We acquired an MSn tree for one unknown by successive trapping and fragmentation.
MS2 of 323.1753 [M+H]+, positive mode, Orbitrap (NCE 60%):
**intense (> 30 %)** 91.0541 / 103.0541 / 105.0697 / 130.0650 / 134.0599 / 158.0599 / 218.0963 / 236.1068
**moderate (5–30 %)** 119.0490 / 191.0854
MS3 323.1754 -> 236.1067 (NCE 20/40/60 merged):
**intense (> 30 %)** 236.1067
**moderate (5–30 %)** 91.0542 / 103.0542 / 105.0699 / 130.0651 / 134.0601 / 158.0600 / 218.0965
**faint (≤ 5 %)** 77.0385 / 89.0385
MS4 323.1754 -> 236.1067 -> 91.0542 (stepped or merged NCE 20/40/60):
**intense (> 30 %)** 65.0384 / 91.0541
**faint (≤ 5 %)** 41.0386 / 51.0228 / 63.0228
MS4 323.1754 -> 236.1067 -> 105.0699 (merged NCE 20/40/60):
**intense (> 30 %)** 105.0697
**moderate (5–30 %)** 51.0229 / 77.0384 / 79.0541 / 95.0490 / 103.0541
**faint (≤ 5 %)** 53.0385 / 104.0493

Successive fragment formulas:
C20H23N2O2+ -(C4H9NO)-> C16H14NO+ -(C9H7NO)-> C7H7+
C20H23N2O2+ -(C4H9NO)-> C16H14NO+ -(C8H5NO)-> C8H9+
- From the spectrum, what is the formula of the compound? C20H22N2O2
- State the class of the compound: Amino acids, peptides, and analogues
- Structure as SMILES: CC(C)NC(=O)C(Cc1ccccc1)N1Cc2ccccc2C1=O
